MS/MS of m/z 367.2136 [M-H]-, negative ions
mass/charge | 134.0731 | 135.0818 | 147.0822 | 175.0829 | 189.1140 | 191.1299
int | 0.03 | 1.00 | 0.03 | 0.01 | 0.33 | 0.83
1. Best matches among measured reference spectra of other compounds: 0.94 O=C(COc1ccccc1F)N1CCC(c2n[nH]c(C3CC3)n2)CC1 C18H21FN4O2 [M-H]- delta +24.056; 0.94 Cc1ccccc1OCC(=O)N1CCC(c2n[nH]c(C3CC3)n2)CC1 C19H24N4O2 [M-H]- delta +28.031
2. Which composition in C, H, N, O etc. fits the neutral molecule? C21H28N4O2
3. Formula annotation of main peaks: 191.1299 C10H15N4-; 189.1140 C10H13N4-; 135.0818 C9H11O-
4. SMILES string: Cc1cc(C)c(OCC(=O)N2CCCC(c3n[nH]c(C4CC4)n3)C2)c(C)c1
5. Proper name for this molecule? 1-[3-(5-cyclopropyl-1H-1,2,4-triazol-3-yl)piperidin-1-yl]-2-(2,4,6-trimethylphenoxy)ethan-1-one
6. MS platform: Bruker timsTOF Pro 2
7. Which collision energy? 40 eV
8. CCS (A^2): 204.3
